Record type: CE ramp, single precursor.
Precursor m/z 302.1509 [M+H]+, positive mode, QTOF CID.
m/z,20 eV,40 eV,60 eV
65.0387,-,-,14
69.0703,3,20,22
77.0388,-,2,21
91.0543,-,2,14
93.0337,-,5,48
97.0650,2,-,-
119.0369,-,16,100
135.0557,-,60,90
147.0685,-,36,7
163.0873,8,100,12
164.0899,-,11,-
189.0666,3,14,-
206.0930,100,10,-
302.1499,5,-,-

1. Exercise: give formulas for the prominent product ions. 206.0930 C10H12N3O2+; 189.0666 C10H9N2O2+; 163.0873 C9H11N2O+; 135.0557 C7H7N2O+; 93.0337 C6H5O+; 91.0543 C7H7+; 77.0388 C6H5+; 69.0703 C5H9+
2. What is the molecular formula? C16H19N3O3
3. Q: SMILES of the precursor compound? c1cc(-c2nnc(NC(=O)C3CCCC3)o2)ccc1OCC
